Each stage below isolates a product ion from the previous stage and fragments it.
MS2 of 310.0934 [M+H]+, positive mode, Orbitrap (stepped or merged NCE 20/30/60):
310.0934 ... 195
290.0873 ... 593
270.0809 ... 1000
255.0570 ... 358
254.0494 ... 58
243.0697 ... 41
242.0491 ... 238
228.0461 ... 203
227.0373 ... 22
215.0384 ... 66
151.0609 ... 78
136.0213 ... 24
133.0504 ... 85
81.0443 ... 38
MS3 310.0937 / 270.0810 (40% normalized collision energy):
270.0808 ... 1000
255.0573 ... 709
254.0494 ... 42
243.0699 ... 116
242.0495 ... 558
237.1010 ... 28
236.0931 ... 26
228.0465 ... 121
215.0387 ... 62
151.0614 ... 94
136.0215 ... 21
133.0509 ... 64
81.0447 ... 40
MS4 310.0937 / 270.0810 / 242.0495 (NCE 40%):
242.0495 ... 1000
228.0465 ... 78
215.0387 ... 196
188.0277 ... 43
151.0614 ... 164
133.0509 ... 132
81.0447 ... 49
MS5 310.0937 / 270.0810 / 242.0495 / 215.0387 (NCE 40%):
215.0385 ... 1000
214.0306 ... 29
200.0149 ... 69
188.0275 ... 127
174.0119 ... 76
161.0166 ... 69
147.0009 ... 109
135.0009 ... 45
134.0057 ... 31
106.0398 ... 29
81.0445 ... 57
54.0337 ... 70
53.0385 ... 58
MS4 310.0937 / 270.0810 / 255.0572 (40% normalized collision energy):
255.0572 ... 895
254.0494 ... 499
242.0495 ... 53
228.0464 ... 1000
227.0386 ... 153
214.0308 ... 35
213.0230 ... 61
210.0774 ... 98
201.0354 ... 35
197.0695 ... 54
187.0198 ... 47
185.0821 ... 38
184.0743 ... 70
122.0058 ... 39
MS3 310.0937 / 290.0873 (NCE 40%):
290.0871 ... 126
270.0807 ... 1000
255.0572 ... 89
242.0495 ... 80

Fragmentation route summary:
C13H14F2N5S+, minus F2H2 gives C13H12N5S+, minus C2H4 gives C11H8N5S+, minus CHN gives C10H7N4S+
C13H14F2N5S+, minus F2H2 gives C13H12N5S+, minus CH3 gives C12H9N5S+
C13H14F2N5S+, minus FH gives C13H13FN5S+
Q: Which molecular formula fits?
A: C13H13F2N5S
Q: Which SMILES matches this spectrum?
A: CCc1cc2c(Nc3cnn(C)c3C(F)F)ncnc2s1
